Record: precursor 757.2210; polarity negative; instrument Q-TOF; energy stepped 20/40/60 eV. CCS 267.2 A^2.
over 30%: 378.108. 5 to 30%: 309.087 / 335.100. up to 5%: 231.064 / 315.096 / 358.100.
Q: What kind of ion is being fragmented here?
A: [2M-H]-
Q: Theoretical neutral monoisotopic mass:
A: 379.1144
Q: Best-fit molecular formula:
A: C18H16F3N3O3
Q: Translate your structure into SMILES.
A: N1CCN(C(=O)c2cc(C)nc(O)c2)C(c2ccc(C(F)(F)F)cc2)C1=O
